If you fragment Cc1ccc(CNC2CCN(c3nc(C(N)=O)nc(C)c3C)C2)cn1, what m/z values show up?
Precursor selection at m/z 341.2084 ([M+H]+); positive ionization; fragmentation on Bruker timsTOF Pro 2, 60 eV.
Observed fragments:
77.039 311
79.055 162
105.045 49
106.066 999
134.073 80
146.073 73
148.088 67
163.099 215
